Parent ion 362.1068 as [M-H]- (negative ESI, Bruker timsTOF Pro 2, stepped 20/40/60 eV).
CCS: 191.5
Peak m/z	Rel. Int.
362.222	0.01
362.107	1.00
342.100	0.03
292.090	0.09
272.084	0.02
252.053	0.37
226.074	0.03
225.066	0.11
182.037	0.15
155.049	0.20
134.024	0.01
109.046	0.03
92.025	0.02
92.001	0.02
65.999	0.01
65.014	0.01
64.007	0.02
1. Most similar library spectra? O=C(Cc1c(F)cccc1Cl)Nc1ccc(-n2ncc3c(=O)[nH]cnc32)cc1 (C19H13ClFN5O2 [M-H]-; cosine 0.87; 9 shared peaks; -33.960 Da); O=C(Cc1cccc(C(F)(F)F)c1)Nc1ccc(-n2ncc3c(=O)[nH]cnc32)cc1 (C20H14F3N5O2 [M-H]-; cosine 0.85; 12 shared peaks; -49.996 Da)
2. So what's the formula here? C19H14FN5O2
3. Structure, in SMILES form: O=C(Cc1ccccc1F)Nc1ccc(-n2ncc3c(=O)[nH]cnc32)cc1
4. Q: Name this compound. 2-(2-fluorophenyl)-N-(4-{4-oxo-1H,4H,5H-pyrazolo[3,4-d]pyrimidin-1-yl}phenyl)acetamide
